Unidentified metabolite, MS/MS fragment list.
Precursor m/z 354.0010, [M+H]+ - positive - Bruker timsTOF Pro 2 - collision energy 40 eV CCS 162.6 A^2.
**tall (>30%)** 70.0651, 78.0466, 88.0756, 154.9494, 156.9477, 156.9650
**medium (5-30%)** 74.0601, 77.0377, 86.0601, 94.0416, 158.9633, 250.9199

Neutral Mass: 352.9933
Precursor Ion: C11H17BrNO5S+
Fragments: 156.9650 C6H6Br+, 154.9494 C6H4Br+, 88.0756 C4H10NO+, 78.0466 C6H6+, 70.0651 C4H8N+
Diagnostic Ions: 77.0377 = phenyl
Formula: C11H16BrNO5S
Rdbe: 4
Groups: alcohol, methoxy, sulfonamide, benzene ring, aryl bromide
Smiles: COc1ccc(Br)cc1S(=O)(=O)N(CCO)CCO
